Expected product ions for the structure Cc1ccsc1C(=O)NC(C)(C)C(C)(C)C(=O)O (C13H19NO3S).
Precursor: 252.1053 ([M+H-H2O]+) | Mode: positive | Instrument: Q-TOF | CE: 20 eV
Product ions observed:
> 30 %: 125.007,182.064 | 5–30 %: 252.105,127.002 | ≤ 5 %: 142.033
